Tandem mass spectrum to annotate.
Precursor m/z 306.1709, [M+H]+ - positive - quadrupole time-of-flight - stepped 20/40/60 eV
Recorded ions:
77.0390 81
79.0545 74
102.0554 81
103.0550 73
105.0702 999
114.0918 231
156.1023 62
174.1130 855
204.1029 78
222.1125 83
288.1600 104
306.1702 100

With [M+H]+ as the ion type, we get M = 306.1709 - 1.0073 = 305.1636.
Of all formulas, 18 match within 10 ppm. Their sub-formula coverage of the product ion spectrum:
C10H23N7O2S +0.8 ppm, 63%
C17H23NO4 +3.0 ppm, 100%
C11H24N5O3P +6.4 ppm, 97%
C10H20FN7O3 +8.1 ppm, 97%
Note: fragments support C17H23NO4 best. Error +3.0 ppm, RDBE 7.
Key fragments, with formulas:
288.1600 C17H22NO3+, loss of water (H2O)
222.1125 C12H16NO3+, loss of C5H8O
174.1130 C8H16NO3+, loss of C9H8O
114.0918 C6H12NO+, loss of C11H12O3
105.0702 C8H9+, loss of C9H15NO4
102.0554 C4H8NO2+, loss of C13H16O2
77.0390 C6H5+, loss of C11H19NO4; phenyl
Solution: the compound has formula C17H23NO4 and SMILES Cc1ccccc1CC(=O)N(CCC(=O)O)C1CCOCC1.
